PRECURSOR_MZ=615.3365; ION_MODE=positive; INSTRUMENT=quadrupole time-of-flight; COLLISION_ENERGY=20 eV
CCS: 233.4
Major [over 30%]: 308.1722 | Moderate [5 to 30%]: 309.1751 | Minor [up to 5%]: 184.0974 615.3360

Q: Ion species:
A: [2M+H]+
Q: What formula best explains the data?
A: C14H21N5O3
Q: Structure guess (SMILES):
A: COC1CCCCN(CC(=O)N2CCn3cnnc3C2)C1=O
Q: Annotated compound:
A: 3-methoxy-1-(2-oxo-2-{5H,6H,7H,8H-[1,2,4]triazolo[4,3-a]pyrazin-7-yl}ethyl)azepan-2-one
